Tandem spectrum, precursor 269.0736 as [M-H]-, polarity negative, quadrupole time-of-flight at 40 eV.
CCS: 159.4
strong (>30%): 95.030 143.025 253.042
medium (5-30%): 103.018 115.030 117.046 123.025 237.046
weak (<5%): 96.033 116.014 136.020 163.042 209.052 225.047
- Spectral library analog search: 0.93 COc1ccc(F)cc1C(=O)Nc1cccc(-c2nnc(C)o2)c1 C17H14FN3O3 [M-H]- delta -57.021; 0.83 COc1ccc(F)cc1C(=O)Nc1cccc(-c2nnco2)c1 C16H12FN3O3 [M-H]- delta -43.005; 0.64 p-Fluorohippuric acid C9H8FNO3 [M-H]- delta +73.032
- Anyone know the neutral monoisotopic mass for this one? 270.0805
- Anyone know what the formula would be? C15H11FN2O2
- Elemental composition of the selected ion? C15H10FN2O2-
- What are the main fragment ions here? 253.042 C14H6FN2O2-, 143.025 C8H3N2O-, 123.025 C7H4FO-, 115.030 C7H3N2-, 95.030 C6H4F-
- SMILES: COc1ccc(F)cc1C(=O)Nc1ccc(C#N)cc1
- Identify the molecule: N-(4-cyanophenyl)-5-fluoro-2-methoxybenzamide
